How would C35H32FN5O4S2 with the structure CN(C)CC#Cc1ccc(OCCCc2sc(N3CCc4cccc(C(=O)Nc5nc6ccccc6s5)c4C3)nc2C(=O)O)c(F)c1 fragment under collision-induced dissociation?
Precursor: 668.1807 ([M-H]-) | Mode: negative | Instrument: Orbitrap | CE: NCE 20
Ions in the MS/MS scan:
139.0334 12 <C6H7N2S->
192.0828 60 <C11H11FNO->
308.0852 16
333.0803 100
359.1600 16
431.0990 25
624.1882 21 <C34H31FN5O2S2->
668.1784 36 <C35H31FN5O4S2->
